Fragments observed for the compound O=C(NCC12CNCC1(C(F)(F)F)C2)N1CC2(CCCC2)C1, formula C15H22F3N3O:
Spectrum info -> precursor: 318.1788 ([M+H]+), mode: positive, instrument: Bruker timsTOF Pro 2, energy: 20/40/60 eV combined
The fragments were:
93.070 5 C7H9+
94.066 3
95.086 29 C7H11+
112.113 27 C7H14N+
138.092 5 C8H12NO+
144.063 3
155.118 9 C8H15N2O+
162.053 2 C7H7F3N+
164.069 21 C7H9F3N+
207.075 28 C8H10F3N2O+
318.180 100 C15H23F3N3O+
Ion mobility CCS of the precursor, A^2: 171.7
